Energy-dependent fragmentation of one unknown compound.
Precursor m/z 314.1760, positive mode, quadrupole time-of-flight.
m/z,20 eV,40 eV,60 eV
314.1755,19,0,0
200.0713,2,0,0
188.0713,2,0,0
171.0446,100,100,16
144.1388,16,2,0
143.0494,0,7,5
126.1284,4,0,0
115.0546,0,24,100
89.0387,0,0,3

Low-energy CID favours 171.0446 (C11H7O2+), whereas high-energy CID favours 115.0546 (C9H7+).
1. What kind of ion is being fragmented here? [M+H]+
2. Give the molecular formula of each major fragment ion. 171.0446 C11H7O2+, 144.1388 C8H18NO+, 115.0546 C9H7+
3. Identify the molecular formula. C19H23NO3
4. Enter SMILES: Oc1cc2ccccc2cc1C(=O)NCCC1CCOC(C)C1
